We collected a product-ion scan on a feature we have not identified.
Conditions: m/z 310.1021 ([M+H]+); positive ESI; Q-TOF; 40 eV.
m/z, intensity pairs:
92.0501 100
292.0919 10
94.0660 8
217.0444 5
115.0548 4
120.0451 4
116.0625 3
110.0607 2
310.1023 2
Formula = C17H15N3OS
Smiles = Cc1cccc(C(=O)Nc2nc(C)c(-c3ccccc3)s2)n1
